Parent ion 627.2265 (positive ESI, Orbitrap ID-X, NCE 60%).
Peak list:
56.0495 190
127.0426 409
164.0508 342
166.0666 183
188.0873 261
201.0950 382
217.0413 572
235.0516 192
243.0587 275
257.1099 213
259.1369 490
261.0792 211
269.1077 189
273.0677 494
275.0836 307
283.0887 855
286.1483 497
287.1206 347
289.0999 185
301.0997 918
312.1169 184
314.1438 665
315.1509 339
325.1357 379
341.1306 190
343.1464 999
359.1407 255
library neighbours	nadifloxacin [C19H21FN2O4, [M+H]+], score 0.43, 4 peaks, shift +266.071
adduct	[M+H]+
formula	C31H32F2N4O8
fragments	359.1407 C19H20FN2O4+, 235.0516 C11H8FN2O3+, 188.0873 C12H11FN+, 164.0508 C9H7FNO+, 56.0495 C3H6N+
smiles	CC(=O)NCC1CN(c2ccc(OCC3(O)CCN(c4cc5c(cc4F)c(=O)c(C(=O)O)cn5C4CC4)CC3)c(F)c2)C(=O)O1
